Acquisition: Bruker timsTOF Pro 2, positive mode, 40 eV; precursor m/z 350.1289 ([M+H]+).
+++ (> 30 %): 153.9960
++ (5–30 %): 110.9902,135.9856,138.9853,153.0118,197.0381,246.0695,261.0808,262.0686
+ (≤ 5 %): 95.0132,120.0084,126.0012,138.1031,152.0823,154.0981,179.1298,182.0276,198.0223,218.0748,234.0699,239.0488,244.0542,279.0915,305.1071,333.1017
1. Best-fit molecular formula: C15H19N5O3S
2. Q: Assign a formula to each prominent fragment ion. 261.0808 C12H13N4OS+, 246.0695 C12H12N3OS+, 153.9960 C6H4NO2S+
3. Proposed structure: CC(C)c1n[nH]c(C2CN(C(=O)c3cc(C(N)=O)cs3)CCO2)n1
